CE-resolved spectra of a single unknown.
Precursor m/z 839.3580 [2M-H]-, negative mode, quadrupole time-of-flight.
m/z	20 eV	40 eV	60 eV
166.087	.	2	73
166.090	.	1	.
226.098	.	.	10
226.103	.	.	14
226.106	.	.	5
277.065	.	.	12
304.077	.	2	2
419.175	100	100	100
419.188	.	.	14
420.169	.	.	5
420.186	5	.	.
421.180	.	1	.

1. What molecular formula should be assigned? C20H28N4O4S
2. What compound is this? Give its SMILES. CCc1[nH]c(C(=O)Nc2nc(CN3CC(C)OC(C)C3)cs2)c(C)c1C(=O)OC
